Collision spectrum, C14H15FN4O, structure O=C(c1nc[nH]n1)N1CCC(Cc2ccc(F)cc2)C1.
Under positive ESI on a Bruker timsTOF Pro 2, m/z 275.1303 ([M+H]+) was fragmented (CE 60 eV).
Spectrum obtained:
**strong** 109.0452, 96.0197
**medium** 135.0609, 133.0454, 115.0547, 83.0297, 69.0090
**weak** 147.0605, 146.0533, 123.0610, 103.0552, 89.0392
Collision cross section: 161.0
